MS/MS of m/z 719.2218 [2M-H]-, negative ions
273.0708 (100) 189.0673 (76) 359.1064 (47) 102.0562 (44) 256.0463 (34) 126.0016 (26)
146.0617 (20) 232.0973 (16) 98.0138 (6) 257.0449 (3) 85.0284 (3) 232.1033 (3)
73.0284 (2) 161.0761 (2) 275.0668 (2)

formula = C18H20N2O4S
smiles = CC(CNC(=O)C(Cc1ccccc1)NC(=O)c1cccs1)C(=O)O
instrument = Bruker timsTOF Pro 2
collision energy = 60 eV
ccs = 258.3
